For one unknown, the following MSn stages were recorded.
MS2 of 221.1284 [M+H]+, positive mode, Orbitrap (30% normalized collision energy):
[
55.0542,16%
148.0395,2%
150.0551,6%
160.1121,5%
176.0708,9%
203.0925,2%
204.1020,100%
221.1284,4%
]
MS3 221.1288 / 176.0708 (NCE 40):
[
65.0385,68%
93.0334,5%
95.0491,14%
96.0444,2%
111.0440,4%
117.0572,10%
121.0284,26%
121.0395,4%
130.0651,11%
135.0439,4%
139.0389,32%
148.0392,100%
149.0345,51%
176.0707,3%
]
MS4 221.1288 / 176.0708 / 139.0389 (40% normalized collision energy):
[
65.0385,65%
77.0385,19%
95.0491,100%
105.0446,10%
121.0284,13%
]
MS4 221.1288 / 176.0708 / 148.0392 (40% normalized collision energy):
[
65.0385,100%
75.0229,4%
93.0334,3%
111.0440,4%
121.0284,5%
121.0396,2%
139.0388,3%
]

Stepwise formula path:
C12H17N2O2+, minus C2H7N gives C10H10NO2+, minus C2H4 gives C8H6NO2+
{"formula": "C12H16N2O2", "smiles": "O=C(O)c1ccc(N2CCC(N)CC2)cc1"}
